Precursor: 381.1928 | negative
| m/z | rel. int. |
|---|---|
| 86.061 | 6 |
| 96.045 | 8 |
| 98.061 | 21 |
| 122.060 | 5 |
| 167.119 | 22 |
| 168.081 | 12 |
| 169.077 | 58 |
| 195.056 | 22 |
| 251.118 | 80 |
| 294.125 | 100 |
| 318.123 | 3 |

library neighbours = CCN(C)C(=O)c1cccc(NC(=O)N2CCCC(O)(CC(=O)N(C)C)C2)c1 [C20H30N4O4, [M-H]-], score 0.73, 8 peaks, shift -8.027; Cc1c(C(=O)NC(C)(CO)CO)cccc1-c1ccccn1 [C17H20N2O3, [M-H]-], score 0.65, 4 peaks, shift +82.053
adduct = [M-H]-
formula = C21H26N4O3
smiles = CN(C)C(=O)CC1(O)CCCN(C(=O)Nc2ccnc(-c3ccccc3)c2)C1
instrument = Bruker timsTOF Pro 2
collision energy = 40 eV
ccs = 194.7
